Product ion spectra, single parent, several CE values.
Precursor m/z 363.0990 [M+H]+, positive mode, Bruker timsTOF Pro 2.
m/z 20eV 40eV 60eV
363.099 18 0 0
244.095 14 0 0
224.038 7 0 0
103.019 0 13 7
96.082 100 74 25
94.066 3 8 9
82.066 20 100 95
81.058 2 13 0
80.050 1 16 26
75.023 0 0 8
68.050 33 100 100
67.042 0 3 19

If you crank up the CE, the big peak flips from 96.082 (C6H10N+) to 68.050 (C4H6N+).
fragments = 96.082 C6H10N+, 82.066 C5H8N+, 81.058 C5H7N+, 80.050 C5H6N+, 68.050 C4H6N+, 67.042 C4H5N+
formula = C15H17F3N2O3S
smiles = C=CCN(C1CC1)S(=O)(=O)c1ccc(C(=O)NCC(F)(F)F)cc1
name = 4-[cyclopropyl(prop-2-en-1-yl)sulfamoyl]-N-(2,2,2-trifluoroethyl)benzamide
